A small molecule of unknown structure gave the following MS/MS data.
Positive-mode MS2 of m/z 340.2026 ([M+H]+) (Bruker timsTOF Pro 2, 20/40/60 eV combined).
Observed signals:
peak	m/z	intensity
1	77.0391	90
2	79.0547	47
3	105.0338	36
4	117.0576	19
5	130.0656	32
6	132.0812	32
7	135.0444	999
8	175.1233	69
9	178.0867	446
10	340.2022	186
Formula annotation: C20H25N3O2. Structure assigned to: [(1,3-dioxaindan-4-yl)methyl](methyl){[(2R,3S)-1-methyl-2-(pyridin-3-yl)pyrrolidin-3-yl]methyl}amine. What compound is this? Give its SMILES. C1Oc2cccc(CN(C)CC3CCN(C)C3c3cccnc3)c2O1.
